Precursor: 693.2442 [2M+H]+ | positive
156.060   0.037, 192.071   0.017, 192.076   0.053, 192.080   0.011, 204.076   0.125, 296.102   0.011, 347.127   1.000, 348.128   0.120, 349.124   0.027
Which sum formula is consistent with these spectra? C13H17F3N6S
Assigned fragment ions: 192.076 C7H9F3N3+; 156.060 C6H10N3S+
Q: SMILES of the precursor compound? CC(C)c1nsc(NCc2nnc3n2CCC(C(F)(F)F)C3)n1
Which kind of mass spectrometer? Bruker timsTOF Pro 2
CE: 20/40/60 eV combined
CCS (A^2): 245.1
